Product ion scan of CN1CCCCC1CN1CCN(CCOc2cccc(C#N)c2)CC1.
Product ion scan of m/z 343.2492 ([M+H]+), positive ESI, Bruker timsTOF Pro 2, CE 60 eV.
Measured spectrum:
70.065  12, 79.054  4, 81.070  5, 82.066  3, 84.081  12, 98.096  4, 110.097  2, 112.112  100
